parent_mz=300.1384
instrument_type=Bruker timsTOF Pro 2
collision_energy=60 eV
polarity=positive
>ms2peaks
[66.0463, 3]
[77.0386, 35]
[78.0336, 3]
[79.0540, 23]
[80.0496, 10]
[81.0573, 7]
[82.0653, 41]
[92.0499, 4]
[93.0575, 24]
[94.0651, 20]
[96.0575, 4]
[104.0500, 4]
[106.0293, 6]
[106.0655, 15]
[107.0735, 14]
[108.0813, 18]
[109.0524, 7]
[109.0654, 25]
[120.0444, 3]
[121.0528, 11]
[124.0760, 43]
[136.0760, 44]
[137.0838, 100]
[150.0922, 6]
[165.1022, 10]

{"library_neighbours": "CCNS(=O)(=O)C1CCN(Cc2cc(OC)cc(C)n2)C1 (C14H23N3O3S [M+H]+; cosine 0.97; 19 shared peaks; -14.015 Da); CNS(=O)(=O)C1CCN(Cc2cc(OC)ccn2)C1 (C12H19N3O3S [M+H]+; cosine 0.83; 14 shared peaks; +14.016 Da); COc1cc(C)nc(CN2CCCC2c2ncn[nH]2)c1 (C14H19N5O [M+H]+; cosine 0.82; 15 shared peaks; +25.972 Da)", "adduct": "[M+H]+", "candidate_formulas": "C13H21N3O3S (+2.5 ppm), C11H23F2N3S2 (+3.3 ppm), C12H26ClNO3S (-3.6 ppm), C10H20ClF2N5O (-4.4 ppm); 30 CHNOPSFCl formulas within 10 ppm", "formula": "C13H21N3O3S", "fragments": "137.0838 C8H11NO+; 136.0760 C8H10NO+; 124.0760 C7H10NO+; 82.0653 C5H8N+; 77.0386 C6H5+", "smiles": "CNS(=O)(=O)C1CCN(Cc2cc(OC)cc(C)n2)C1"}
